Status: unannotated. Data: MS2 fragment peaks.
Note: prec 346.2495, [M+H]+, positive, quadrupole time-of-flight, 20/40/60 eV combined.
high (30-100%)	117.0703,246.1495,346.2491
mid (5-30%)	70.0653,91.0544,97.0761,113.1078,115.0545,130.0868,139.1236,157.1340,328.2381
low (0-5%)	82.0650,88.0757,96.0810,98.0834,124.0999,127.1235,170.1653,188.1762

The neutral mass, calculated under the [M+H]+ assumption, is 346.2495 - 1.0073 = 345.2422 Da.
10 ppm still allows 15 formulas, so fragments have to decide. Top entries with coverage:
C20H31N3O2 +1.7 ppm, 91%
C15H32ClN7 +4.2 ppm, 38%
C13H28FN9O +6.2 ppm, 42%
C16H27N9 +9.5 ppm, 68%
C25H31N -9.9 ppm, 49%
Under C20H31N3O2, m/z 246.1495 reads as C15H20NO2+; under C16H27N9 it has no valid formula.
C20H31N3O2 (+1.7 ppm, RDBE 7) gives the best fit to the product ions.
Here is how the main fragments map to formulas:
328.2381 C20H30N3O+, loss of water (H2O)
246.1495 C15H20NO2+, loss of C5H12N2
139.1236 C8H15N2+, loss of C12H17NO2
130.0868 C6H12NO2+, loss of C14H20N2
117.0703 C9H9+, loss of C11H23N3O2
115.0545 C9H7+, loss of C11H25N3O2
70.0653 C4H8N+, loss of C16H24N2O2
Suggested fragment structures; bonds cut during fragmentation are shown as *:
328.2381 *C(CN1CCN(C)CC1)CN(C)C(=O)CC1CCc2ccccc21
246.1495 *CC(O)CN(C)C(=O)CC1CCc2ccccc21
139.1236 *CC(*)CN1CCN(C)CC1
130.0868 *CC(=O)N(C)CC(O)C*
Assigned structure CN1CCN(CC(O)CN(C)C(=O)CC2CCc3ccccc32)CC1; molecular formula C20H31N3O2.
